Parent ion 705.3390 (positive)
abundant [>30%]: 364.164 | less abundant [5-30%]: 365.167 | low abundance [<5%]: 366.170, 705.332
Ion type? [2M+Na]+. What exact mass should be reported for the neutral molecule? 341.1739. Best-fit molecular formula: C19H23N3O3. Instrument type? Bruker timsTOF Pro 2. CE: 20 eV. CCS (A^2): 253.8.
